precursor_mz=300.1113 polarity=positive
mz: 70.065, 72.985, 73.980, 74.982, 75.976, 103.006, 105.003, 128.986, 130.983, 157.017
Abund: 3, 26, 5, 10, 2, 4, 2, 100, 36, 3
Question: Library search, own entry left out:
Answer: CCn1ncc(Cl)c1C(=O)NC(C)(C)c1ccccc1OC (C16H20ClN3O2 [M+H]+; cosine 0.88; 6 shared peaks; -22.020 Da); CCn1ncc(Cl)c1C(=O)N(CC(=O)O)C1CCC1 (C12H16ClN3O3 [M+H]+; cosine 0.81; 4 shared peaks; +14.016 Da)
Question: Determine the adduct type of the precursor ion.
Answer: [M+H]+
Question: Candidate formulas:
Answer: C13H18ClN3O3 (+1.2 ppm), C8H19Cl2N7O (+4.0 ppm), C7H19ClN7O2P (+4.6 ppm); 33 CHNOPSFCl formulas within 10 ppm
Question: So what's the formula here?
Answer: C13H18ClN3O3
Question: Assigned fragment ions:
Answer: 157.017 C6H6ClN2O+, 128.986 C4H2ClN2O+, 103.006 C3H4ClN2+
Question: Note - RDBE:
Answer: 6
Question: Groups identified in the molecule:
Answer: carboxylic acid; amide; pyrazole; aryl chloride
Question: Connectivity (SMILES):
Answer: CCn1ncc(Cl)c1C(=O)N(CC(C)C(=O)O)C1CC1
Question: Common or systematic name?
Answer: 3-[1-(4-chloro-1-ethyl-1H-pyrazol-5-yl)-N-cyclopropylformamido]-2-methylpropanoic acid
Question: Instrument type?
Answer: Bruker timsTOF Pro 2
Question: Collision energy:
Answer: 60 eV
Question: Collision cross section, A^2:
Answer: 163.5
